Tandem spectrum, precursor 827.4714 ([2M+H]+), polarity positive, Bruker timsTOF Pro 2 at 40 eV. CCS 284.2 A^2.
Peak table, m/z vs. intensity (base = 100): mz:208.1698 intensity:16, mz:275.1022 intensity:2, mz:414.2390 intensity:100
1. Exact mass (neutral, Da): 413.2315
2. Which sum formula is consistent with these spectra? C23H31N3O4
3. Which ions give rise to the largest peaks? 414.2390 C23H32N3O4+; 208.1698 C13H22NO+
4. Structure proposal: COc1cc2ncn(CCCC(=O)NC(C)C3CC4CCC3C4)c(=O)c2cc1OC
